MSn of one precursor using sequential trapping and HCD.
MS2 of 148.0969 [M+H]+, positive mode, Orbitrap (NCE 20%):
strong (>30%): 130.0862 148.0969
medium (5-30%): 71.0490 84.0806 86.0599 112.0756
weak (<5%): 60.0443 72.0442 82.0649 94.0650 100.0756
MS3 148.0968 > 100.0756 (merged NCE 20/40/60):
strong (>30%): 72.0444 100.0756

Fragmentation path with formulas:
C6H14NO3+ -(CH4O2)-> C5H10NO+
{"formula": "C6H13NO3", "smiles": "OCC1NCCC(O)C1O", "name": "Fagomine", "reported_from": "Morus alba, Castanospermum australe, Xanthocercis zambesiaca, Morus indica and others"}
